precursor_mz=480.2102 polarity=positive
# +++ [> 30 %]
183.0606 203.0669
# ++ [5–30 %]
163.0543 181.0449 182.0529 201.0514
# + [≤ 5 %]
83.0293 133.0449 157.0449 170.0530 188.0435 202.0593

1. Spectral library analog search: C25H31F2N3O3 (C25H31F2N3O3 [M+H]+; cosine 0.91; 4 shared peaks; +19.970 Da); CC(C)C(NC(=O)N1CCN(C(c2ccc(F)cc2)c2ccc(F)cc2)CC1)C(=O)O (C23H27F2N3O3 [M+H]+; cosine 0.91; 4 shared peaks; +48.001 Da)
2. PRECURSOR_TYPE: [M+H]+
3. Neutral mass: 479.2020
4. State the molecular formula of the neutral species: C27H27F2N3O3
5. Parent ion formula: C27H28F2N3O3+
6. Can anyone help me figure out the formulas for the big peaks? 203.0669 C13H9F2+; 201.0514 C13H7F2+; 183.0606 C13H8F+
7. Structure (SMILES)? O=C(O)C(Cc1ccccc1)NC(=O)N1CCN(C(c2ccc(F)cc2)c2ccc(F)cc2)CC1
8. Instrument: Orbitrap ID-X, MSn scans merged into one pseudo-MS2
9. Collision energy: NCE 15/20/40/60 merged
